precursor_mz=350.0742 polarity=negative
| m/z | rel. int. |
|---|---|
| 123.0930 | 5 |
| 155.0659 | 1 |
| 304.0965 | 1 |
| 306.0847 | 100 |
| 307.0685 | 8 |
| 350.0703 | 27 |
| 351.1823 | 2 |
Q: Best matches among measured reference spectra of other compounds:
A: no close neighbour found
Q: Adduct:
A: [M-H]-
Q: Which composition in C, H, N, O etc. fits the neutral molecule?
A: C16H18ClN3O2S
Q: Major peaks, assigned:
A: 306.0847 C15H17ClN3S-
Q: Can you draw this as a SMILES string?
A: CC1CC(C(=O)O)CN(c2nnc(Cc3ccc(Cl)cc3)s2)C1
Q: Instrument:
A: Bruker timsTOF Pro 2
Q: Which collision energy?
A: 20 eV
Q: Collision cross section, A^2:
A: 209.3
